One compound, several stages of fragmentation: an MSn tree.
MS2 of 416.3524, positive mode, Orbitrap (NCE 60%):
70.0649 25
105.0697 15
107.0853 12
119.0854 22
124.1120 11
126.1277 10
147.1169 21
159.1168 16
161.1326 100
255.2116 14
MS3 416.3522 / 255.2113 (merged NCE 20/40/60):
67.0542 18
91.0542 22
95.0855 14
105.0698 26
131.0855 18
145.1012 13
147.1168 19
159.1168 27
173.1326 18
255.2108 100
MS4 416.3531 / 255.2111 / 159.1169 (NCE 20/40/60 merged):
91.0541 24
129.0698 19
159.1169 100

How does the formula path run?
C27H46NO2+, minus C8H19NO2 gives C19H27+, minus C7H12 gives C12H15+
ADDUCT: [M+H]+
FORMULA: C27H45NO2
SMILES: CC1CCC2(NC1)OC1CC3C4CCC5CC(O)CCC5(C)C4CCC3(C)C1C2C
NAME: Tomatidine
MAIN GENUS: Solanum
